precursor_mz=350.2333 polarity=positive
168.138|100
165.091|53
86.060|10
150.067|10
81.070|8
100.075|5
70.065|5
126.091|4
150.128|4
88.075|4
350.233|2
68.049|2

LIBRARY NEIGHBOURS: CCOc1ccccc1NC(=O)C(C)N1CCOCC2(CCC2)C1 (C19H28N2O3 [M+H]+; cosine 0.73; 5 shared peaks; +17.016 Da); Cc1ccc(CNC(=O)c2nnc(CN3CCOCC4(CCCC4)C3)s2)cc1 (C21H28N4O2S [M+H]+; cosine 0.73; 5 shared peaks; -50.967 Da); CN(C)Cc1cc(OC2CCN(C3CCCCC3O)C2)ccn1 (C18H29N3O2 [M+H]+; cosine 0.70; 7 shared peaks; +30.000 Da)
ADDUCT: [M+H]+
NEUTRAL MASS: 349.2253
FORMULA: C20H31NO4
GROUPS: alcohol; methoxy; tertiary amine; benzene ring; pyrrolidine
SMILES: COc1ccc(CCOC2CCCCC2N2CCC(O)C2)cc1OC
NAME: Vernakalant
INSTRUMENT: Orbitrap ID-X
COLLISION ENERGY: NCE 45
